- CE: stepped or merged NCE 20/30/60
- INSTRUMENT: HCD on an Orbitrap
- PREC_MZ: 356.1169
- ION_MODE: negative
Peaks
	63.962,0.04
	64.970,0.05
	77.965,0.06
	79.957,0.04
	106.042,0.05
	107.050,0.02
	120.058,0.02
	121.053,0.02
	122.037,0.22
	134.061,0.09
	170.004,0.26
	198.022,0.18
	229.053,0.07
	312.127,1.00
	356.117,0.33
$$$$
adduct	[M-H]-
formula	C16H23NO6S
smiles	COCCOc1ccc(S(=O)(=O)N2CCCC(C(=O)O)C2)cc1C
